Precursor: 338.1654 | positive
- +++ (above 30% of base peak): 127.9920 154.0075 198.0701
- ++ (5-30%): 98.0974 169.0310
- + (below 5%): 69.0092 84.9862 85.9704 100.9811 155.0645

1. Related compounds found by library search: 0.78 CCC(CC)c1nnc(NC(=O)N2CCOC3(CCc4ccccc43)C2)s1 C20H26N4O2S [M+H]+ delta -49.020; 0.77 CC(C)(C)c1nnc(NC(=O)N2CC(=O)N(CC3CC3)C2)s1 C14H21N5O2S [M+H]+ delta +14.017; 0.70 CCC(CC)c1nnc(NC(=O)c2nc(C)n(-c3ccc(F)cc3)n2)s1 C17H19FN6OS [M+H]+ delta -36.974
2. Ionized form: [M+H]+
3. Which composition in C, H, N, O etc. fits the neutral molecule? C15H23N5O2S
4. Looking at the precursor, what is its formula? C15H24N5O2S+
5. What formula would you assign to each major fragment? 198.0701 C8H12N3OS+, 154.0075 C5H4N3OS+, 127.9920 C3H2N3OS+
6. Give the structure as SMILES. CCC(CC)c1nnc(NC(=O)N2CC(=O)N(CC3CC3)C2)s1
7. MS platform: Bruker timsTOF Pro 2
8. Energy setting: 60 eV
9. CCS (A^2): 190.1
